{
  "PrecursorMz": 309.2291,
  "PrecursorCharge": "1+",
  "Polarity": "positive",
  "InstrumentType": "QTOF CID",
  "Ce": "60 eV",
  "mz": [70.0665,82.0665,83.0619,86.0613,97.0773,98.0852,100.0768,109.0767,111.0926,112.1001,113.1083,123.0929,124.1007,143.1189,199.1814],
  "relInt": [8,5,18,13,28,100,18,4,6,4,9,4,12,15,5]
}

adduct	[M+H]+
candidate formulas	C16H28N4O2 (+1.9 ppm), C15H33ClN2O2 (-4.0 ppm), C9H25FN10O (+6.9 ppm), C11H26F2N8 (-9.8 ppm), C14H27F3N4 (+9.9 ppm); 11 CHNOPSFCl formulas within 10 ppm
formula	C16H28N4O2
rdbe	5
smiles	CC(C)(C)C(O)CN1CCN(Cc2nnc(C3CC3)o2)CC1
